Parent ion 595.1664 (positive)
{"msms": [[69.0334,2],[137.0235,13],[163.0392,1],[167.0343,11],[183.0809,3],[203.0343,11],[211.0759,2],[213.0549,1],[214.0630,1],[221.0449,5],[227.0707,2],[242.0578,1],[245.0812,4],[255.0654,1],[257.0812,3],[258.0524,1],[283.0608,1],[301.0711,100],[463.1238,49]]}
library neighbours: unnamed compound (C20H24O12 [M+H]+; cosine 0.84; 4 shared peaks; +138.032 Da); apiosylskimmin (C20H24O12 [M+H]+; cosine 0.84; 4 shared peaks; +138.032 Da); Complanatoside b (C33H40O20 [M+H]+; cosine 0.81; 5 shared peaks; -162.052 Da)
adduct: [M+H]+
neutral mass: 594.1585
formula: C27H30O15
fragments: 463.1238 C22H23O11+, 301.0711 C16H13O6+, 257.0812 C15H13O4+, 221.0449 C11H9O5+, 203.0343 C11H7O4+, 167.0343 C8H7O4+, 137.0235 C7H5O3+
class: Coumarin glycosides
np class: Shikimates and Phenylpropanoids > Coumarins > Simple coumarins
smiles: COc1cc(OC2OC(COC3OCC(O)(CO)C3O)C(O)C(O)C2O)c2c(-c3ccc(O)c(O)c3)cc(=O)oc2c1
reported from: Hintonia standleyana, Hintonia latiflora
instrument: Orbitrap ID-X
collision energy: NCE 15/20/60 merged
